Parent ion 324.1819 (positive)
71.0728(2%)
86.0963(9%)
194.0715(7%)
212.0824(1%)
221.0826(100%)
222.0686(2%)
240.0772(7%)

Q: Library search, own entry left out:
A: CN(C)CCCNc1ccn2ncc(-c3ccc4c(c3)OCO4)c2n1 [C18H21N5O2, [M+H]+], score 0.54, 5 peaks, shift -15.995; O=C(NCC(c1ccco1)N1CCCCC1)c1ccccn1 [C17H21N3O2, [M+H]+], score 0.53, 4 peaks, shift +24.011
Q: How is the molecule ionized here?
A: [M+H]+
Q: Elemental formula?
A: C18H21N5O
Q: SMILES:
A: C(=O)(NC(C)CN(C)C)c1cccc2[nH]c(-c3ccncc3)nc12
Q: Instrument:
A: Orbitrap ID-X
Q: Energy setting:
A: 60% (normalized)
